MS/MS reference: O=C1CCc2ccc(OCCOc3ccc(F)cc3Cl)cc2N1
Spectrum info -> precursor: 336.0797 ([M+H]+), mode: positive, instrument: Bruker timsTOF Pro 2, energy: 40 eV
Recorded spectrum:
s (30-100%): [163.063 [C9H9NO2+]]
m (5-30%): [134.060 [C8H8NO+] 135.069]
w (0-5%): [145.023 [C7H7ClF+] 162.055 [C9H8NO2+] 173.018 [C8H7ClFO+] 336.081 [C17H16ClFNO3+]]
Ion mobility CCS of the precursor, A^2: 243.5
